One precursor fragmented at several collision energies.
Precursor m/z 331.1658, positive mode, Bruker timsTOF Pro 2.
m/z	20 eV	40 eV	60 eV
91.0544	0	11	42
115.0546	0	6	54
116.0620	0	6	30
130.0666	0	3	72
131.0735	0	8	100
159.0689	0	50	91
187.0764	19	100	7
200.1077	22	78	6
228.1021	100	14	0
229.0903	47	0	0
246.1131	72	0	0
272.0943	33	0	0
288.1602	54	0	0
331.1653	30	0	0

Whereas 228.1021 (C14H14NO2+) is the most intense fragment under gentle conditions, 131.0735 (C9H9N+) prevails under harsh ones.
Which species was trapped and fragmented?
[M+H]+
Exercise: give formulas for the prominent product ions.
288.1602 C17H22NO3+, 272.0943 C15H14NO4+, 246.1131 C14H16NO3+, 228.1021 C14H14NO2+, 200.1077 C13H14NO+, 159.0689 C10H9NO+, 131.0735 C9H9N+, 130.0666 C9H8N+
Molecular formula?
C18H22N2O4
Which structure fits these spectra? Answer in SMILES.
C=CCOc1ccc(C2NC(=O)NC(C)=C2C(=O)OC(C)C)cc1
